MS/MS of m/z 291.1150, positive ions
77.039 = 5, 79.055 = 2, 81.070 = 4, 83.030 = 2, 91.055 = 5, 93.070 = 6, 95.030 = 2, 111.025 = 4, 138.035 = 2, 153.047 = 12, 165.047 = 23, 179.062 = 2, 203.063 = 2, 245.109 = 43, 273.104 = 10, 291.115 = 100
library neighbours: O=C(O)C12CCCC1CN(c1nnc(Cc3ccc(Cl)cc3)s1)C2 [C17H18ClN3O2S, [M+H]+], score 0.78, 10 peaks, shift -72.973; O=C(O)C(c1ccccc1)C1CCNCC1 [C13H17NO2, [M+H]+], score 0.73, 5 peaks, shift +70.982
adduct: [M+H]+
candidate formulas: C16H19O3P (+1.9 ppm), C15H15FN2O3 (+3.6 ppm), C11H19F4O2P (+6.4 ppm), C10H21F3N2S2 (-7.2 ppm); 40 CHNOPSFCl formulas within 10 ppm
formula: C15H15FN2O3
precursor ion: C15H16FN2O3+
fragments: 245.109 C14H14FN2O+; 165.047 C8H6FN2O+; 153.047 C7H6FN2O+
neutral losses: CH2O2 (formic acid (or H2O + CO)) to 245.109
rdbe: 9
groups: carboxylic acid; benzene ring; pyrrolidine; aryl fluoride
smiles: O=C(O)C12CCCC1CN(c1nc3cc(F)ccc3o1)C2
instrument: Bruker timsTOF Pro 2
collision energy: 20/40/60 eV combined
ccs: 163.0
